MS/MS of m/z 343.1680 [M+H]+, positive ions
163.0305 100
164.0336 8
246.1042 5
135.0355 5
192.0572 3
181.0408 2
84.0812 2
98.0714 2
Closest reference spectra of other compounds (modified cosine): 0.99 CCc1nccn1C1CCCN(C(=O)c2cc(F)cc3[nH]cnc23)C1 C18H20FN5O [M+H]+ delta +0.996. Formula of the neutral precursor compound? C17H19FN6O. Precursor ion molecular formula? C17H20FN6O+. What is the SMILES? Cc1nc(C)n(C2CCCN(C(=O)c3cc(F)cc4[nH]cnc34)C2)n1. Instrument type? Bruker timsTOF Pro 2. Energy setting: 40 eV. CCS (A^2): 176.5.
